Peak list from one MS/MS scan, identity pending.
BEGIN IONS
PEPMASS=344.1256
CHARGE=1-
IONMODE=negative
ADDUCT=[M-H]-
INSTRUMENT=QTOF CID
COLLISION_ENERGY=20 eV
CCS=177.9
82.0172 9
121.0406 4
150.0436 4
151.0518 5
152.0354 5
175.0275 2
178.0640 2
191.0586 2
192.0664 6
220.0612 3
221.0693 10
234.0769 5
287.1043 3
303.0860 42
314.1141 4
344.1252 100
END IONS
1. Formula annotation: C17H19N3O5
2. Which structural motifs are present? amide; benzene ring; pyrazole
3. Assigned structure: O=C(NC1COCC1Oc1cn[nH]c1)c1cccc2c1OCCCO2
